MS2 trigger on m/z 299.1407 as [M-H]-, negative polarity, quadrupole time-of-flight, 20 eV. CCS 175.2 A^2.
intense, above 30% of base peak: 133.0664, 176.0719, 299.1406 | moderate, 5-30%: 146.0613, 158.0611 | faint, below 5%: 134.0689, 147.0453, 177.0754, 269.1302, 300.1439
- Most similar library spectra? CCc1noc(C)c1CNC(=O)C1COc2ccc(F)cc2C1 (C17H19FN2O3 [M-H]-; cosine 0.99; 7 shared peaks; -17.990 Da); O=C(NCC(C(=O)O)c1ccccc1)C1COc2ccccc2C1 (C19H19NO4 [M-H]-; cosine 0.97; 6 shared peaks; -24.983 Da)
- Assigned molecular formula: C17H20N2O3
- How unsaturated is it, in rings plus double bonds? 9
- Structure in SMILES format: CCc1noc(C)c1CNC(=O)C1COc2ccccc2C1
- Known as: N-[(3-ethyl-5-methyl-1,2-oxazol-4-yl)methyl]-3,4-dihydro-2H-1-benzopyran-3-carboxamide
